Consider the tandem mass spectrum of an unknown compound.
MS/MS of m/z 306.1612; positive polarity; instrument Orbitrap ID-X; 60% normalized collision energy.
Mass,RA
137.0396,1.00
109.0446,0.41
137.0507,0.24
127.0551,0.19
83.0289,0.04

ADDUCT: [M+H]+
FORMULA: C16H20FN3O2
SMILES: Cc1ccc(C(=O)N2CCN(C(=O)NC3CC3)CC2)cc1F
